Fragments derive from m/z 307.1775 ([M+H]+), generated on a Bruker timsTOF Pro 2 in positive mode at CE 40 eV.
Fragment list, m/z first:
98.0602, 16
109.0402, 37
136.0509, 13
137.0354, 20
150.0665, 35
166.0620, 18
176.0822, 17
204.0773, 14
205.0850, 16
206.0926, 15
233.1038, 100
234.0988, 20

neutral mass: 306.1692
fragments: 233.1038 C11H13N4O2+, 206.0926 C10H12N3O2+, 176.0822 C9H10N3O+, 166.0620 C7H8N3O2+, 150.0665 C7H8N3O+, 137.0354 C6H5N2O2+, 109.0402 C5H5N2O+, 98.0602 C5H8NO+
formula: C15H22N4O3
rdbe: 7
smiles: COc1cc(C(=O)NCC2CC(=O)N(C(C)(C)C)C2)ncn1
